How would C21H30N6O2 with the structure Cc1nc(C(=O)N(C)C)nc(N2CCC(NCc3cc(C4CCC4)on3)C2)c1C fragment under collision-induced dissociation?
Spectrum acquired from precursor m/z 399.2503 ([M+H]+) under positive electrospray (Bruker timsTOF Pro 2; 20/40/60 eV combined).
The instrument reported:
peak_list = [(122.0730, 0.03), (134.0732, 0.04), (162.0914, 0.05), (174.1035, 0.06), (175.0989, 0.20), (195.1248, 0.05), (203.1298, 0.02), (207.1249, 0.07), (219.1251, 0.06), (247.1560, 0.09), (270.1358, 0.07), (276.1826, 0.21), (298.1674, 0.03), (371.2203, 0.09), (399.2526, 1.00)]
